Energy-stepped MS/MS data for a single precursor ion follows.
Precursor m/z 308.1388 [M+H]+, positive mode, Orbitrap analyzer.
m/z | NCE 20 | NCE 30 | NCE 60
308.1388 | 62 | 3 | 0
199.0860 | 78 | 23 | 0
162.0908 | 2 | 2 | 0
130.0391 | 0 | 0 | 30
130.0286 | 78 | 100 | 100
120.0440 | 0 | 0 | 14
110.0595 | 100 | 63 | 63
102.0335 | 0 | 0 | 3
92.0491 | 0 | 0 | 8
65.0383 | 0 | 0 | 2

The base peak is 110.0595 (C6H8NO+) when the collision energy is low and 130.0286 (C8H4NO+) when it is high.
FORMULA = C18H17N3O2
SMILES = C1CC(Oc2cccc(C)n2)CN1C(=O)c1ccc(C#N)cc1
